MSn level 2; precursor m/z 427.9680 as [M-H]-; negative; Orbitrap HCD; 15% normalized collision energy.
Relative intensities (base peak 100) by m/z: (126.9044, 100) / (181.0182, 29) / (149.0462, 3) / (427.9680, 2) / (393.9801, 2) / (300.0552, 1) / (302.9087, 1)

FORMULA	C13H12IN5O2S
FRAGMENTS	181.0182 C6H5N4OS-, 126.9044 I-
SMILES	O=C(NC(=S)NNC(=O)c1cc(C)[nH]n1)c1ccccc1I
